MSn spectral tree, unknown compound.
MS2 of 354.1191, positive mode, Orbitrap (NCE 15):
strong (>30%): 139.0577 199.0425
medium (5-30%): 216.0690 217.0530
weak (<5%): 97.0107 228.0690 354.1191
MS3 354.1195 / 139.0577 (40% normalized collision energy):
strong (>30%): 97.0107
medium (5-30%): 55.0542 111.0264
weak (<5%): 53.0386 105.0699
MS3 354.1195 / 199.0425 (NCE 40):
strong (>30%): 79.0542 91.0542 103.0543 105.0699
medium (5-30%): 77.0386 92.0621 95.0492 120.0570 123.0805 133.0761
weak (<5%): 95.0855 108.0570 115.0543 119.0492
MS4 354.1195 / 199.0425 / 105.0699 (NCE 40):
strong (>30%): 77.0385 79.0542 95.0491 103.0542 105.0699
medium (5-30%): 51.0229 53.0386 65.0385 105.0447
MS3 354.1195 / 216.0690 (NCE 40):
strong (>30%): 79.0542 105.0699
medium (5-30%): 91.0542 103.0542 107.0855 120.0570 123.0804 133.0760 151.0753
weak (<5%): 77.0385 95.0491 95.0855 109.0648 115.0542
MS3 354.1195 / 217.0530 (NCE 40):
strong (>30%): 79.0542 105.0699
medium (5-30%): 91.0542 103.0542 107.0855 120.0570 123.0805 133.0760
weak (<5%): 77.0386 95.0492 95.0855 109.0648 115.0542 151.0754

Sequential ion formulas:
C17H24NO3S2+, minus C9H13NO3S gives C8H11S+
C17H24NO3S2+, minus C8H13NS gives C9H11O3S+, minus CH2O3S gives C8H9+
C17H24NO3S2+, minus C8H10S gives C9H14NO3S+
Which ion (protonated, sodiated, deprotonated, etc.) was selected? [M+H]+. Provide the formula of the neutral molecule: C17H23NO3S2. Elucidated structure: COc1cc(C)c(C)cc1S(=O)(=O)NCC(C)(C)c1ccsc1.
